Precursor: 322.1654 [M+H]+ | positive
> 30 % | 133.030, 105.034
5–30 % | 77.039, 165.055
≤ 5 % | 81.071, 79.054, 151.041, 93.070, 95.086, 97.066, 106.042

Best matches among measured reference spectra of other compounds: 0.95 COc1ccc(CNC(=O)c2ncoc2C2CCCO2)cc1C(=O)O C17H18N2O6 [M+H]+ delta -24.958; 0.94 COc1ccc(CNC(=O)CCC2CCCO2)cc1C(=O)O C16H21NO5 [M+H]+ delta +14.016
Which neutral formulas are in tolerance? C10H23N7O3S (-0.6 ppm), C17H23NO5 (+1.6 ppm), C17H24ClN3O (-8.3 ppm), C12H21F2N5O3 (-9.7 ppm), C13H24F5NS (+9.8 ppm); 28 CHNOPSFCl formulas within 10 ppm
Formula: C17H23NO5
Neutral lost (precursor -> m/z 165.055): C8H15NO2
Output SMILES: c1cc(OC)c(C(=O)O)cc1CNC(=O)CCC1CCCCO1
MS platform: Bruker timsTOF Pro 2
Which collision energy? 60 eV
CCS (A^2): 180.0
